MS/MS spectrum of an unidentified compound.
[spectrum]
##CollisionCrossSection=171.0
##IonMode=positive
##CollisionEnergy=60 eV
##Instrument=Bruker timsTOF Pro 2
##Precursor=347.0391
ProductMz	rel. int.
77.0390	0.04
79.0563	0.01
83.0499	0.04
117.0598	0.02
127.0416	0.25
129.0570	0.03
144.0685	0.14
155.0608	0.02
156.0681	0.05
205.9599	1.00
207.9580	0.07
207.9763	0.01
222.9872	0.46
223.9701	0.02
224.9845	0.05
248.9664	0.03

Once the [M+H]+ adduct is accounted for, M = 347.0391 - 1.0073 = 346.0318 Da.
Elemental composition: C16H15BrN2O2, +0.4 ppm, RDBE 10.
Peak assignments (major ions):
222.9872 C9H8BrN2+, loss of C7H8O2
205.9599 C9H5BrN+, loss of C7H11NO2
156.0681 C10H8N2+, loss of C6H8BrO2
144.0685 C9H8N2+, loss of C7H8BrO2
129.0570 C9H7N+, loss of C7H9BrNO2
127.0416 C9H5N+, loss of C7H11BrNO2
83.0499 C5H7O+, loss of C11H9BrN2O
77.0390 C6H5+, loss of C10H11BrN2O2; phenyl
What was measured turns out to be C1OCCC12CC2C(=O)Nc1nccc2cc(Br)ccc12, i.e. C16H15BrN2O2.
